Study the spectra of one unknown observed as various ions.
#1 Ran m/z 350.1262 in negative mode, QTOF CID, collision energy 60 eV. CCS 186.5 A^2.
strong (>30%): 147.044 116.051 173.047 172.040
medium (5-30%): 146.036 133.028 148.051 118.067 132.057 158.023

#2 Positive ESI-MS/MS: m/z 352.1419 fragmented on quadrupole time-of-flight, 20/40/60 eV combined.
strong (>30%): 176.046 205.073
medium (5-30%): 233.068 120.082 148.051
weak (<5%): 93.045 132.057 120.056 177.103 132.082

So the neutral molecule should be 351.1335 from 350.1262 as [M-H]-, 351.1346 from 352.1419 as [M+H]+.
- What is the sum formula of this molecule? C18H17N5O3
- Assign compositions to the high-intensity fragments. from the [M-H]- precursor, 173.047 C8H5N4O-; 172.040 C10H6NO2-; 146.036 C7H4N3O-; 118.067 C8H8N-; 116.051 C8H6N-
- Structure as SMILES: Cn1ncc2c(O)c(C(=O)NCC(=O)N3CCc4ccccc43)cnc21
- Proposed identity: N-[2-(2,3-dihydro-1H-indol-1-yl)-2-oxoethyl]-4-hydroxy-1-methyl-1H-pyrazolo[3,4-b]pyridine-5-carboxamide
